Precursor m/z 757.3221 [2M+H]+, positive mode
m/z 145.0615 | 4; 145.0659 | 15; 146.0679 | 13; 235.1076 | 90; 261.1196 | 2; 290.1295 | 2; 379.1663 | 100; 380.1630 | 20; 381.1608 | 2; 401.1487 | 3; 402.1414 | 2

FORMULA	C22H22N2O4
GROUPS	amide, lactam, benzene ring, furan
SMILES	CC(NC(=O)COc1cccc(N2CCCC2=O)c1)c1cc2ccccc2o1
INSTRUMENT	Bruker timsTOF Pro 2
COLLISION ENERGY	20 eV
CCS	256.2
